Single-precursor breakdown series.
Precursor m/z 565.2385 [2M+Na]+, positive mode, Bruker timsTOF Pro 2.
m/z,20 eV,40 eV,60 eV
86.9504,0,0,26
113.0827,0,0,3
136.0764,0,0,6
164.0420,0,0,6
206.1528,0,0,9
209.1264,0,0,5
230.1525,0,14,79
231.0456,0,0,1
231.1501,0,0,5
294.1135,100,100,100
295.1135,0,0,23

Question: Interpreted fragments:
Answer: 294.1135 C13H21NNaO3S+, 230.1525 C13H21NNaO+, 86.9504 NaO2S+
Question: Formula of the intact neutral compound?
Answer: C13H21NO3S
Question: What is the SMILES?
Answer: CN(C(=O)CC1CC2CCC1C2)C1CS(=O)(=O)C1
